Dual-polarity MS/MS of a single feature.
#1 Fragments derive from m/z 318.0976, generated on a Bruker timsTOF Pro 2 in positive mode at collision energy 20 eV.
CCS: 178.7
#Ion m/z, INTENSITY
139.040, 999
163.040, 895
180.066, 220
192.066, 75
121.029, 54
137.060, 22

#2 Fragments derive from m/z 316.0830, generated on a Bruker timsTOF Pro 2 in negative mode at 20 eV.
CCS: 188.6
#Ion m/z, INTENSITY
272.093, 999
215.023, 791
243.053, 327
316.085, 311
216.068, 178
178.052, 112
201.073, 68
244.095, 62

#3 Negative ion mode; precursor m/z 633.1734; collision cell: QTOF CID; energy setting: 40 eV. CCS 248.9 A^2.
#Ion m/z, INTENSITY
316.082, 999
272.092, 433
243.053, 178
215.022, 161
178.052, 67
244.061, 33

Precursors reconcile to 317.0903 from 318.0976 as [M+H]+, 317.0903 from 316.0830 as [M-H]-, 317.0903 from 633.1734 as [2M-H]-.
{"formula": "C16H15NO6", "fragments": "from the [2M-H]- precursor, 316.082 C16H14NO6-, 272.092 C15H14NO4-, 244.061 C13H10NO4-, 178.052 C9H8NO3-", "smiles": "Cc1oc(CNC(=O)c2ccc3c(c2)OCCO3)cc1C(=O)O"}
